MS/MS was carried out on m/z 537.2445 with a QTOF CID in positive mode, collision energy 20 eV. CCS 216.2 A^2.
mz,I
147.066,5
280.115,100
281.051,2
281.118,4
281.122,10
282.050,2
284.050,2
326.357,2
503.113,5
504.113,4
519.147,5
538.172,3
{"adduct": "[2M+Na]+", "formula": "C12H19NO5", "precursor_ion": "C24H38N2NaO10+", "fragments": "280.115 C12H19NNaO5+", "smiles": "O=C(O)C1COCCN1C(=O)CCC1CCCO1", "name": "4-[3-(oxolan-2-yl)propanoyl]morpholine-3-carboxylic acid"}
